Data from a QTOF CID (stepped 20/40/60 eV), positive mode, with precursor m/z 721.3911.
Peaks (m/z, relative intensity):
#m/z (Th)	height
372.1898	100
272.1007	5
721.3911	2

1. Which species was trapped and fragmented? [2M+Na]+
2. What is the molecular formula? C18H27N3O4
3. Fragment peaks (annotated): 372.1898 C18H27N3NaO4+, 272.1007 C12H15N3NaO3+
4. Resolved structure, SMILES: C(=O)(OC)C1(NC(=O)c2cnn3c2CCCC3)CC(OCC)C1(C)C
